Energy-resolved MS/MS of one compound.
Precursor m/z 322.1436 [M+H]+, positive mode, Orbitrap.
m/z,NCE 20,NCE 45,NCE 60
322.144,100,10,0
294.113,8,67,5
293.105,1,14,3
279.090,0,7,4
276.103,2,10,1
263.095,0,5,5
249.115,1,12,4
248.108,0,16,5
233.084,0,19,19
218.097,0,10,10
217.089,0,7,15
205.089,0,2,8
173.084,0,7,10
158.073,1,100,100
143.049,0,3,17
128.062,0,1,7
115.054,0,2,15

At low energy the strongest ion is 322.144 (C20H20NO3+), but at high energy 158.073 (C11H10O+) outgrows it.
Q: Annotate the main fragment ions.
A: 294.113 C18H16NO3+, 293.105 C18H15NO3+, 249.115 C17H15NO+, 248.108 C17H14NO+, 233.084 C16H11NO+, 218.097 C16H12N+, 217.089 C16H11N+, 158.073 C11H10O+
Q: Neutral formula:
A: C20H19NO3
Q: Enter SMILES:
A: CCOC(=O)c1cccc(Nc2cc(OC)cc3ccccc23)c1
Q: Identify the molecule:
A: CDC25B-IN-1
